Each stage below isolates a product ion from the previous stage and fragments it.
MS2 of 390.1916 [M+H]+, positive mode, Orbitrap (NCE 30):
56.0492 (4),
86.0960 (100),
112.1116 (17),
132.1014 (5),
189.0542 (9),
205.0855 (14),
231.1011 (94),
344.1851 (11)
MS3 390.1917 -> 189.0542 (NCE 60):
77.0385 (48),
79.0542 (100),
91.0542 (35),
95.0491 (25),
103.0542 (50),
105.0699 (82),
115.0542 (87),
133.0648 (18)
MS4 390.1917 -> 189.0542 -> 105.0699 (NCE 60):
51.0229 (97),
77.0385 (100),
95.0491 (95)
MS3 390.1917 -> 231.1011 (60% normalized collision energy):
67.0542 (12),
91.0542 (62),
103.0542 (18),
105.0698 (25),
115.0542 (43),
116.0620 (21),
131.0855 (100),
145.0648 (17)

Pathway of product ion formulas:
C21H28NO6+ -(C10H19NO3)-> C11H9O3+
C21H28NO6+ -(C7H13NO3)-> C14H15O3+
Question: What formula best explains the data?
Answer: C21H27NO6
Question: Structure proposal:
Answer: CCCc1cc(=O)oc2cc(OC(C)C(=O)NC(CC(C)C)C(=O)O)ccc12
